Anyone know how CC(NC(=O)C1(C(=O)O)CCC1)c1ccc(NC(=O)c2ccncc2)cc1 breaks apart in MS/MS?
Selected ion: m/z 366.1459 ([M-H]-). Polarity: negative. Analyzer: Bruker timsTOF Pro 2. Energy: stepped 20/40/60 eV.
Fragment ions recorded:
Peak m/z	RA	annotation
78.034	8	C5H4N-
98.060	6	C5H8NO-
173.072	5	C10H9N2O-
197.072	10	C12H9N2O-
201.104	6	C12H13N2O-
223.088	42	C14H11N2O-
224.094	33
240.114	5	C14H14N3O-
251.119	4
279.150	16
322.156	100	C19H20N3O2-
Collision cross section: 198.8
